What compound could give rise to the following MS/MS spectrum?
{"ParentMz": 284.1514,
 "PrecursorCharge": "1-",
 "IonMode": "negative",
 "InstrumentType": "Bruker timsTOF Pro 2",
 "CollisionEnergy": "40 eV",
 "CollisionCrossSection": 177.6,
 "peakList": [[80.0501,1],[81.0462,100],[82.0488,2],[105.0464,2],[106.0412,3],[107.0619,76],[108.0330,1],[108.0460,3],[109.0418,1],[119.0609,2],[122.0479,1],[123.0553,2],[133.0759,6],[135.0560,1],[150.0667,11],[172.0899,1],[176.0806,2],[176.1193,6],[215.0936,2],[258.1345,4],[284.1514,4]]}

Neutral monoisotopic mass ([M-H]-): 284.1514 + 1.0073 = 285.1587 Da
Within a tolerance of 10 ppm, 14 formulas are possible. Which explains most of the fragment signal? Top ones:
C15H19N5O -1.0 ppm, 99%
C12H20FN5O2 -5.0 ppm, 98%
C13H24N3O2P -6.8 ppm, 99%
Tied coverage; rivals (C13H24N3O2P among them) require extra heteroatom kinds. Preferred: C15H19N5O, -1.0 ppm, RDBE 9.
Identify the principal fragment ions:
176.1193 C10H14N3-, loss of C5H4N2O
150.0667 C7H8N3O-, loss of C8H10N2
133.0759 C8H9N2-, loss of C7H9N3O
107.0619 C6H7N2-, loss of C9H11N3O
81.0462 C4H5N2-, loss of C11H13N3O
Substructures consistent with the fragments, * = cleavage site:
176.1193 *N1CCN(c2cc(C)ccn2)CC1
107.0619 *N(*)c1cc(C)ccn1
81.0462 *c1c[nH]c(C)n1
Annotated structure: 1-(2-methyl-1H-imidazole-4-carbonyl)-4-(4-methylpyridin-2-yl)piperazine (C15H19N5O), Cc1ccnc(N2CCN(C(=O)c3c[nH]c(C)n3)CC2)c1
